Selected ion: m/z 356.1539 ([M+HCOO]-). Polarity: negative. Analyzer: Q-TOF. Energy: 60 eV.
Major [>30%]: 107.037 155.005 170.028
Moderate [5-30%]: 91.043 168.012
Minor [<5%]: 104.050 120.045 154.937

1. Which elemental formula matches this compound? C16H25NO3S
2. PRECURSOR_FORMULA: C17H26NO5S-
3. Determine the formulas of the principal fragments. 170.028 C7H8NO2S-; 155.005 C6H5NO2S-; 91.043 C6H5N-
4. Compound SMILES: CS(=O)(=O)c1ccc(NCCCC2CCCCC2O)cc1
